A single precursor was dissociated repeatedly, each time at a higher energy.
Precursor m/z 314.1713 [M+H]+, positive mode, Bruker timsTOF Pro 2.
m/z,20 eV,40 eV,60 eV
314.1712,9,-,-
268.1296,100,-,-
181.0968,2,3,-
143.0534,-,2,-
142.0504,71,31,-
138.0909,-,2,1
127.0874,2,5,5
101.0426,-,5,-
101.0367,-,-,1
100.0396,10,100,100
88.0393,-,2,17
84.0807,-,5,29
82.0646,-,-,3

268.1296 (C12H18N3O4+) dominates at low energy and 100.0396 (C4H6NO2+) at high energy.
{"formula": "C14H23N3O5", "name": "ethyl N-{1-[3-(2-oxo-1,3-oxazolidin-3-yl)propanoyl]piperidin-3-yl}carbamate", "smiles": "C1(=O)OCCN1CCC(=O)N1CCCC(NC(=O)OCC)C1"}
